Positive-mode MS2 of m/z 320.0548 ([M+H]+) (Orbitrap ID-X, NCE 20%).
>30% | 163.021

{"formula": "C16H11F2NO2S", "rdbe": "11", "smiles": "c1(-c2ccsc2)ccc(CNC(=O)c2c(F)cccc2F)o1"}
